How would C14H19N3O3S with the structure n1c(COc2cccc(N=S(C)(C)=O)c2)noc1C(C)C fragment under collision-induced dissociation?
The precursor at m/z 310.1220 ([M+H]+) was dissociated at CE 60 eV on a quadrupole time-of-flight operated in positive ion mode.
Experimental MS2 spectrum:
65.039(22) C5H5+
67.042(12)
77.039(35) C6H5+
78.034(32)
79.042(55)
80.050(92)
92.050(100)
93.034(14) C6H5O+
94.053(38) C5H6N2+
95.061(27) C5H7N2+
105.045(15) C6H5N2+
107.061(15) C6H7N2+
108.045(13) C6H6NO+
109.053(28) C6H7NO+
117.045(15)
118.053(18)
119.061(63)
135.056(12)
147.055(23) C8H7N2O+
159.092(17) C10H11N2+
Collision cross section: 174.1
